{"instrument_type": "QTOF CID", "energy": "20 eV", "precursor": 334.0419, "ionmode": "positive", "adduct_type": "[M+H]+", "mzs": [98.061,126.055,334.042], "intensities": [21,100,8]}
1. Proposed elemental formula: C15H12ClN3O2S
2. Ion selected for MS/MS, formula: C15H13ClN3O2S+
3. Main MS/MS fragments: 98.061 C5H8NO+
4. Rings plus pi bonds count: 11
5. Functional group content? lactam; benzene ring; thiophene; aryl chloride
6. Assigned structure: O=C1CC(c2nc(-c3sc4ccccc4c3Cl)no2)CCN1
7. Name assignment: 4-[3-(3-chloro-1-benzothiophen-2-yl)-1,2,4-oxadiazol-5-yl]piperidin-2-one
